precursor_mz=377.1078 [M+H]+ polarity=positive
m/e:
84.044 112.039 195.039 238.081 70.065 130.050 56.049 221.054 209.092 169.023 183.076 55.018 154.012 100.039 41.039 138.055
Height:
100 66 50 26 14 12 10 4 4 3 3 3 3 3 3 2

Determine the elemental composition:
C17H17FN4O3S
Can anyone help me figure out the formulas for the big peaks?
238.081 C11H13FN3S+, 195.039 C9H8FN2S+, 112.039 C5H6NO2+, 84.044 C4H6NO+, 70.065 C4H8N+
Key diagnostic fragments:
70.065 = pyrrolinium (proline/pyrrolidine immonium)
Does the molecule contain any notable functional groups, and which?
amide, imide, benzene ring, piperazine, thiazole, aryl fluoride
Assigned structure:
O=C(CN1C(=O)CCC1=O)N1CCN(c2nc3c(F)cccc3s2)CC1
Instrument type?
Orbitrap ID-X
Collision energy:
NCE 60%
